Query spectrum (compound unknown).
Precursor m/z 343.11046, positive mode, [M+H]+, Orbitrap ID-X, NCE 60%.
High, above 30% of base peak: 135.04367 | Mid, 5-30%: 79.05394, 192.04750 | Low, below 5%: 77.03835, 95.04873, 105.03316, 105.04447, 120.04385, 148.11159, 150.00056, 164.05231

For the [M+H]+ case the neutral comes to 343.11046 - 1.0073 = 342.1032 Da.
Elemental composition C18H18N2O3S (-1.8 ppm, RDBE 11), picked from 46 formulas within 5 ppm.
MS2 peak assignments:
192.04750 C10H10NOS+, loss of C8H9NO2
135.04367 C8H7O2+, loss of C10H12N2OS; methylenedioxybenzyl or methoxybenzoyl
79.05394 C6H7+, loss of C12H12N2O3S
The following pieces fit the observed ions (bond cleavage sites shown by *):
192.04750 *C(=O)c1cc2cn(C(C)C)cc2s1
135.04367 *Cc1ccc2c(c1)OCO2
Matched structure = N-[(2H-1,3-BENZODIOXOL-5-YL)METHYL]-5-(PROPAN-2-YL)-5H-THIENO[2,3-C]PYRROLE-2-CARBOXAMIDE, C18H18N2O3S, CC(C)n1cc2cc(C(=O)NCc3ccc4c(c3)OCO4)sc2c1
